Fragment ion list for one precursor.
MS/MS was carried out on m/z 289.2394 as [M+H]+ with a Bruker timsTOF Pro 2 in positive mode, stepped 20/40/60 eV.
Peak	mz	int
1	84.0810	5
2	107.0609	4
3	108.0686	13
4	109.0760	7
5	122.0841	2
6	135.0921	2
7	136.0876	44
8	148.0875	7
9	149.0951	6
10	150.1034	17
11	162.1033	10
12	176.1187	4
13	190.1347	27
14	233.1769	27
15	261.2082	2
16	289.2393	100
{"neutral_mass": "288.2314", "formula": "C17H28N4", "groups": "secondary amine; aniline nitrogen; piperidine; pyrimidine", "smiles": "Cc1cc(N2CCC(NC3CCC3(C)C)CC2)nc(C)n1"}
